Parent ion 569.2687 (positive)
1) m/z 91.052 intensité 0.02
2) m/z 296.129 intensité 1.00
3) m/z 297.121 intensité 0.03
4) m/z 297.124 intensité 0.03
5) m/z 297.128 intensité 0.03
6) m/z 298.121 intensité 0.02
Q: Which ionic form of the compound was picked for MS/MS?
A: [2M+Na]+
Q: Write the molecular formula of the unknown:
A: C13H23NO3S
Q: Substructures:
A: amide; sulfone; long alkyl chain
Q: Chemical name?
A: N-cyclooctyl-1,1-dioxo-1lambda6-thiolane-3-carboxamide
Q: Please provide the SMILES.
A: O=C(NC1CCCCCCC1)C1CCS(=O)(=O)C1
Q: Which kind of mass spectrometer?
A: Bruker timsTOF Pro 2
Q: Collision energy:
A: 60 eV
Q: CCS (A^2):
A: 242.7
